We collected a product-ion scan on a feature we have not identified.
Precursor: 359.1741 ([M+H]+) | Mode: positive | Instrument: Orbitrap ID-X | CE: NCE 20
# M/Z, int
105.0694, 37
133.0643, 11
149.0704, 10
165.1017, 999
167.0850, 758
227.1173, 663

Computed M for [M+H]+: 359.1741 - 1.0073 = 358.1668
There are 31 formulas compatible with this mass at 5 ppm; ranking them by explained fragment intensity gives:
C16H19FN8O +0.7 ppm, 100%
C23H22N2O2 -3.6 ppm, 100%
C18H23ClN6 -1.3 ppm, 99%
C13H20F2N8O2 -2.5 ppm, 69%
C14H24FN6O2P -4.0 ppm, 69%
Equal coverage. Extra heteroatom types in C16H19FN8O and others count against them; C23H22N2O2 stands (-3.6 ppm, RDBE 14).
With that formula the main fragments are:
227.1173 C14H15N2O+, loss of C9H8O
167.0850 C13H11+, loss of C10H12N2O2
165.1017 C9H13N2O+, loss of C14H10O
105.0694 C8H9+, loss of C15H14N2O2
Cleaved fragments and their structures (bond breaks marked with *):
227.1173 *NNC(=O)C(c1ccccc1)c1ccccc1
167.0850 *C(c1ccccc1)c1ccccc1
165.1017 *NNC(=O)CCc1ccccc1
105.0694 *CCc1ccccc1
Correct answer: O=C(CCc1ccccc1)NNC(=O)C(c1ccccc1)c1ccccc1 with formula C23H22N2O2
Positional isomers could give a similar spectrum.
